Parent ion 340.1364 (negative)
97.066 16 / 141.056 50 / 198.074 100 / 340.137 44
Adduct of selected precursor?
[M-H]-
Give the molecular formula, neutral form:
C17H21F2NO4
Annotated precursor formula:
C17H20F2NO4-
Main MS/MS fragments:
198.074 C10H10F2NO-; 141.056 C7H9O3-; 97.066 C6H9O-
How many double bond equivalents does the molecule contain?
7
Annotated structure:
CC(C)(CC(=O)O)CC(=O)N1CCCc2cc(OC(F)F)ccc21
Which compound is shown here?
5-[6-(difluoromethoxy)-1,2,3,4-tetrahydroquinolin-1-yl]-3,3-dimethyl-5-oxopentanoic acid
Which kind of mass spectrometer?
Bruker timsTOF Pro 2
Collision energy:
20 eV
Collision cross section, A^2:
181.8
